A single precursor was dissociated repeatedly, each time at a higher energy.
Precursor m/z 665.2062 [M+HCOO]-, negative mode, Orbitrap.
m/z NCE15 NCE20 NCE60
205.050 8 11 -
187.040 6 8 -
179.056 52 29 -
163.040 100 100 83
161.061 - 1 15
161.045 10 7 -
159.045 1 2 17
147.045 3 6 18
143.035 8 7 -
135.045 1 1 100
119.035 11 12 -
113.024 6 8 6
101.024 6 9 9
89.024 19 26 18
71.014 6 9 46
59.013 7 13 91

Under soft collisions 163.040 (C9H7O3-) leads; under hard collisions 135.045 (C8H7O2-) leads.
- Neutral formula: C30H36O14
- What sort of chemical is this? Lipids and lipid-like molecules > Prenol lipids > Terpene glycosides
- Putative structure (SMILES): CC1=CC(=O)C2(OC3OC(C)C(O)C(OC(=O)C=Cc4ccccc4)C3O)C=COC(OC3OC(CO)C(O)C(O)C3O)C12
